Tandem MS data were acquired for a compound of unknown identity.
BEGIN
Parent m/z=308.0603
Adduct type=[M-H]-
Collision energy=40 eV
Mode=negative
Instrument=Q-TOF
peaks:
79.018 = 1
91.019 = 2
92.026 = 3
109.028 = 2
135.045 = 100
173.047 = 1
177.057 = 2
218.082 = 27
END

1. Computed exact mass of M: 309.0671
2. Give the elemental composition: C14H15NO5S
3. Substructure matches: carboxylic acid; amide; thioether; benzene ring
4. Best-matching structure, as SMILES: O=C(NC1(C(=O)O)CCSC1)c1cccc2c1OCCO2
